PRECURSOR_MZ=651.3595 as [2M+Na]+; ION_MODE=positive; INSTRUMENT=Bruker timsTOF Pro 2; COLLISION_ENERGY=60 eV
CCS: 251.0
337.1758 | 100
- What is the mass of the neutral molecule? 314.1855
- Candidate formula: C16H22N6O
